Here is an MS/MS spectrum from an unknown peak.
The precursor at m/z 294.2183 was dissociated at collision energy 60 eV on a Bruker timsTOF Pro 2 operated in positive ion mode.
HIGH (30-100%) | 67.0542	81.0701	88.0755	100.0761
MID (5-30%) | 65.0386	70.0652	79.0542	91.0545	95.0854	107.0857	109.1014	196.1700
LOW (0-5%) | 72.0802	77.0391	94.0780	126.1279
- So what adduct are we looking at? [M+H]+
- From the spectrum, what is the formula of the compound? C16H27N3O2
- Elucidated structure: C#CCNC(=O)NCC1(CN2CCOCC2)CCCCC1
- What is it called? 1-({1-[(morpholin-4-yl)methyl]cyclohexyl}methyl)-3-(prop-2-yn-1-yl)urea
